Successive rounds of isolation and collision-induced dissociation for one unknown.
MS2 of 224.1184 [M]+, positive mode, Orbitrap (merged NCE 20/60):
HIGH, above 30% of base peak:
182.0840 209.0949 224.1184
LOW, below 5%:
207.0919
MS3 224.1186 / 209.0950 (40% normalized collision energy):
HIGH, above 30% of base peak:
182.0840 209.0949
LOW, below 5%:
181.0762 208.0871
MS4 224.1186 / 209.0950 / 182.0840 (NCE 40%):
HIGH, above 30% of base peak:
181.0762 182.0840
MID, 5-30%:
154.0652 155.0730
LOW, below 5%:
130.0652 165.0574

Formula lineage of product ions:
C14H14N3+, minus CH3 gives C13H11N3+, minus CHN gives C12H10N2+
Molecular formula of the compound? C14H14N3+
Deduced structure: c1cc2cc3ccc(N)cc3[n+](C)c2cc1N
Record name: 3,6-Diamino-10-methylacridinium
